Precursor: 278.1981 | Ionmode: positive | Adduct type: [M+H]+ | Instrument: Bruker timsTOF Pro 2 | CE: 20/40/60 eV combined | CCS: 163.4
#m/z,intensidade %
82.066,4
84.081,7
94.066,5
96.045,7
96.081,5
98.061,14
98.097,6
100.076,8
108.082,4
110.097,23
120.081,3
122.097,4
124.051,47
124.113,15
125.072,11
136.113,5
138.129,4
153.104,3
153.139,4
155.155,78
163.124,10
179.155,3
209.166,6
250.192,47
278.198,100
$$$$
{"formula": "C14H23N5O", "smiles": "C12CCN(C(=O)Cc3cnnn3C)CC1CCCN2C"}
